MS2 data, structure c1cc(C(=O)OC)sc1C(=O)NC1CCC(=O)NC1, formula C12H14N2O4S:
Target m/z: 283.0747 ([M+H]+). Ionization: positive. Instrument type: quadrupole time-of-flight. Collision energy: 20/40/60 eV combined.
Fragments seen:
97.983:50[C4H2OS+] 110.991:35[C5H3OS+] 141.001:54[C6H5O2S+] 168.996:999[C7H5O3S+] 266.049:303[C12H12NO4S+] 283.075:96[C12H15N2O4S+]
CCS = 190.2
